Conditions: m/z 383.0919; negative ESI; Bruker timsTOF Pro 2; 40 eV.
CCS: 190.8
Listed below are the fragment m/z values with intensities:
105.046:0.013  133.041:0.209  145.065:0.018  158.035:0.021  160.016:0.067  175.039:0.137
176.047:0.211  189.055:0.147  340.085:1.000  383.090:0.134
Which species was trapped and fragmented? [M-H]-
Monoisotopic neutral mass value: 384.0989
Assign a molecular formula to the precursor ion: C19H16ClN4O3-
Annotate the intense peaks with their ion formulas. 176.047 C8H6N3O2-; 160.016 C7H2N3O2-
What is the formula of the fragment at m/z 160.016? C7H2N3O2-
Going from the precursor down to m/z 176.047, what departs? C11H10ClNO
Assigned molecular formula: C19H17ClN4O3
Sum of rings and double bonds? 13
Substructures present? amide; phenol; benzene ring; pyridine; pyrimidine; aryl chloride
Molecular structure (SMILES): Cc1cc(C(=O)NCC2(c3ccccc3Cl)CC2)nc2nc(O)[nH]c(=O)c12
